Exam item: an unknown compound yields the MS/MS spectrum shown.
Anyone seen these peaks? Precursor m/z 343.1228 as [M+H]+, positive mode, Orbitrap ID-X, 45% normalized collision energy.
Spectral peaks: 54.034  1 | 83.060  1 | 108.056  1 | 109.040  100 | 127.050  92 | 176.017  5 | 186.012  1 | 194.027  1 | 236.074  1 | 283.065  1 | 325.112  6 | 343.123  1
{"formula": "C17H18N4O2S", "smiles": "CCCOc1ccc(-c2csc(NC(=O)c3ccn(C)n3)n2)cc1"}
